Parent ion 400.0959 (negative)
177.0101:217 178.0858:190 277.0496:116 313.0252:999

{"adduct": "[M-H]-", "formula": "C21H20ClNO5", "fragments": "277.0496 C17H9O4-", "class": "Flavonoids / Flavones", "smiles": "CN1CCC(c2c(O)cc(O)c3c(=O)cc(-c4ccccc4Cl)oc23)C1CO", "name": "riviciclib", "instrument": "Orbitrap ID-X", "collision_energy": "NCE 60"}
